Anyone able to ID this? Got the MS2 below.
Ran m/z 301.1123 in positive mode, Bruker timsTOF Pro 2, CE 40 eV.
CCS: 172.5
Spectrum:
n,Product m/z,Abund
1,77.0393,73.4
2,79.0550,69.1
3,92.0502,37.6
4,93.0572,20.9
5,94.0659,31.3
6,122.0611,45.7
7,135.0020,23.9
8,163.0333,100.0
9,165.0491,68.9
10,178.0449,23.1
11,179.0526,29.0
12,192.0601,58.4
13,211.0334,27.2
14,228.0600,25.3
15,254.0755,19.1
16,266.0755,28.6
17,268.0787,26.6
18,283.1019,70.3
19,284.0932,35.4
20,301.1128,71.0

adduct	[M+H]+
neutral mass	300.1045
neutral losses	H2O (water) to 283.1019
formula	C15H16N4OS
smiles	CCc1nc(NCc2cccc(CO)n2)c2ccsc2n1
